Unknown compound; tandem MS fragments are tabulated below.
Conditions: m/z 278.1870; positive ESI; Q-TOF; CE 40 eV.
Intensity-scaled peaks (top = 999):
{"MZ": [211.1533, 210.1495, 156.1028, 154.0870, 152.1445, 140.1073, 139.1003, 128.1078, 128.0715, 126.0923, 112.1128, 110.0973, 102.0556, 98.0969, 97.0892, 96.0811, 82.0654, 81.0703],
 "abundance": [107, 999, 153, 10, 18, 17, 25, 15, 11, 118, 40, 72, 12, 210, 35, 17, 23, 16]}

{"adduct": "[M+H]+", "fragments": "210.1495 C12H20NO2+, 156.1028 C8H14NO2+, 126.0923 C7H12NO+, 112.1128 C7H14N+, 110.0973 C7H12N+, 98.0969 C6H12N+, 97.0892 C6H11N+", "formula": "C15H23N3O2", "rdbe": "6", "smiles": "C=CCCOCC(=O)N1CCCCC1Cn1cccn1"}
